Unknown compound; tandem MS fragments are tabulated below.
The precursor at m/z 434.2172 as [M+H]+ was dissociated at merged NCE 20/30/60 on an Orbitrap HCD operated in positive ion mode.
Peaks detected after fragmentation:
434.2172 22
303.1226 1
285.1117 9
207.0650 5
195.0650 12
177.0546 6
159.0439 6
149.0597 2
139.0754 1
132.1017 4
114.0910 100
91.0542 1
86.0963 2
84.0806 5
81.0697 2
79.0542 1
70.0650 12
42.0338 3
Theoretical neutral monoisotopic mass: 433.2101. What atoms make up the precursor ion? C23H32NO7+. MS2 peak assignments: 285.1117 C17H17O4+, 207.0650 C11H11O4+, 195.0650 C10H11O4+, 177.0546 C10H9O3+, 159.0439 C10H7O2+, 114.0910 C6H12NO+, 84.0806 C5H10N+, 70.0650 C4H8N+. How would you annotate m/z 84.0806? C5H10N+. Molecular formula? C23H31NO7. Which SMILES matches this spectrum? COc1c(C)c2c(c(O)c1CC=C(C)CCC(=O)OCCN1CCOCC1)C(=O)OC2. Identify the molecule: mycophenolate mofetil.
